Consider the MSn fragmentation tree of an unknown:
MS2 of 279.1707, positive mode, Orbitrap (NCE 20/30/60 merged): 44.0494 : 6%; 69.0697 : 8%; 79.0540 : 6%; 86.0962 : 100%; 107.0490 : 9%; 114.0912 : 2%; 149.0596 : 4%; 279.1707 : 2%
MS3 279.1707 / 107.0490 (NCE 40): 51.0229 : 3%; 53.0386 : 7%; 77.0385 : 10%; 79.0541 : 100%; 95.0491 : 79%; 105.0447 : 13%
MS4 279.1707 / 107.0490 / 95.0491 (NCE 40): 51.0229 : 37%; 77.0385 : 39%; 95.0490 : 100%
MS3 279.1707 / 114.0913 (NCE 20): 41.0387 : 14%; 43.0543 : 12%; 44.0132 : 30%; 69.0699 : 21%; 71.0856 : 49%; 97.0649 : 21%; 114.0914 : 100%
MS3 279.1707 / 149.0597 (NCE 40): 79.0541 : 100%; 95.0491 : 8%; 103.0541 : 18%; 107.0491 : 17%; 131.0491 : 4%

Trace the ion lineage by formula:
C15H23N2O3+, minus C9H11NO2 gives C6H12NO+
C15H23N2O3+, minus C6H14N2O gives C9H9O2+
1. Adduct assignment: [M+H]+
2. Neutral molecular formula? C15H22N2O3
3. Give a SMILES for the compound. c1ccccc1C(CC(=O)O)NC(=O)C(N)(CC)CC
